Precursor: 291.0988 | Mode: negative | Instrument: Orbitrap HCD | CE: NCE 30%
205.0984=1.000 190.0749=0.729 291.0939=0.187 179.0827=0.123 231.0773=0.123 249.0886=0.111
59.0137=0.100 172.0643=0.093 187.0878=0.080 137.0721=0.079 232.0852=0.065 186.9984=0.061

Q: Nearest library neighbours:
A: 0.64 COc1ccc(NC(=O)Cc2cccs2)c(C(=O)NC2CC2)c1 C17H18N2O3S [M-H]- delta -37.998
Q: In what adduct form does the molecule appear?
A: [M-H]-
Q: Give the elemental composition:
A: C14H16N2O5
Q: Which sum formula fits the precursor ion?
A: C14H15N2O5-
Q: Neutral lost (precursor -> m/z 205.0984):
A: C3H2O3
Q: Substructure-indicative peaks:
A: 59.0137 = acetate or sugar cross-ring ion
Q: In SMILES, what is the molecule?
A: COc1ccc(NC(C)=O)c(NC(=O)C2CC2C(=O)O)c1
